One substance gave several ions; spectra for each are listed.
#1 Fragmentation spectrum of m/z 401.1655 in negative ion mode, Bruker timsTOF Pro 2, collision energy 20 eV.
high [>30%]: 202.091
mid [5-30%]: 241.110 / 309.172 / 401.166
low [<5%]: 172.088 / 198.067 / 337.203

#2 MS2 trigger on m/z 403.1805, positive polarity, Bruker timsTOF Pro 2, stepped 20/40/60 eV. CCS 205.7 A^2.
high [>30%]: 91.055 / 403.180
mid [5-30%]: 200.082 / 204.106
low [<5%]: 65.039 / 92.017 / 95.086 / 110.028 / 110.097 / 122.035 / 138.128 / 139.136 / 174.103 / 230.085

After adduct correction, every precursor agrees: 402.1728 from 401.1655 as [M-H]-, 402.1732 from 403.1805 as [M+H]+.
FORMULA: C20H26N4O3S
FRAGMENTS: from the [M-H]- precursor, 309.172 C18H21N4O-; 241.110 C13H13N4O-; 202.091 C9H16NO2S-; 198.067 C11H8N3O-
SMILES: c1cccc(Cn2cc(NC(=O)N3CCS(=O)(=O)C4(CCCCC4)C3)cn2)c1
